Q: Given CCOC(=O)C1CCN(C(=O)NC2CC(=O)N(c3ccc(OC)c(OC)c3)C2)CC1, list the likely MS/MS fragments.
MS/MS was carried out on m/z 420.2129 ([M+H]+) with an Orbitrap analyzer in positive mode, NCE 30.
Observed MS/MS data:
420.2124 2
220.0970 100
202.1075 6
201.1234 2
184.0969 16
158.1176 4
156.1018 10
128.0705 3
